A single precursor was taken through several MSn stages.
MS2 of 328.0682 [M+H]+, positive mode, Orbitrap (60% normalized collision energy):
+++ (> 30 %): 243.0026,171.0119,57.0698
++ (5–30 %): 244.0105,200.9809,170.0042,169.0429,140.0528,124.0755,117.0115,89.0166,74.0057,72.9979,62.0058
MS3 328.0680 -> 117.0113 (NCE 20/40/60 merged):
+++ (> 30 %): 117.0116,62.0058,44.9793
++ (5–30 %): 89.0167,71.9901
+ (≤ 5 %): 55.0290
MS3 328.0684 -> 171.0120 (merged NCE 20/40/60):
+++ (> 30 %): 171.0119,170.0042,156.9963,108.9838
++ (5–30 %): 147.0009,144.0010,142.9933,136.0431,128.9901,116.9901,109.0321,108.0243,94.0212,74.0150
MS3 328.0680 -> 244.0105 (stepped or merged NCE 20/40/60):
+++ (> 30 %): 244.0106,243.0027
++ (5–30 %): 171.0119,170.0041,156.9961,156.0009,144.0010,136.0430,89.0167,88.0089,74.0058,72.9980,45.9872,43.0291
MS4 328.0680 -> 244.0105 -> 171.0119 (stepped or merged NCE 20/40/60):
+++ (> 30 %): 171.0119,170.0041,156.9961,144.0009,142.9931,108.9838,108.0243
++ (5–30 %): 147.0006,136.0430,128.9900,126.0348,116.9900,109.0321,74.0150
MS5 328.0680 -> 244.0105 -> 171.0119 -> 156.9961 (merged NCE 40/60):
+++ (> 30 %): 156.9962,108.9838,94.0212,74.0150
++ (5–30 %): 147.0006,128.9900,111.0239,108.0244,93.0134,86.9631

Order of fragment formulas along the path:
C14H16ClFN3OS+ -(C5H8O)-> C9H8ClFN3S+
Formula	C14H15ClFN3OS
Smiles	CC(C)(C)C(=O)c1sc(Nc2ccc(F)c(Cl)c2)nc1N
